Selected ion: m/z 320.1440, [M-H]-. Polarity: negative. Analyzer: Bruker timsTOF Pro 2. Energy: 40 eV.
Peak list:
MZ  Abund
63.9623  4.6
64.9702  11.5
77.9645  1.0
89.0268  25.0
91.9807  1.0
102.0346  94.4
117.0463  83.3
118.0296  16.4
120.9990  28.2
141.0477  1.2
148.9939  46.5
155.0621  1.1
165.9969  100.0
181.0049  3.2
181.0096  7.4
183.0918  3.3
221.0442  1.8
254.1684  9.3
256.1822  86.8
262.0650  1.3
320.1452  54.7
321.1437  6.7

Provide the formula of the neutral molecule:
C16H23N3O2S
In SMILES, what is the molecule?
CCCN1CCC(CNS(=O)(=O)c2cccc(C#N)c2)CC1
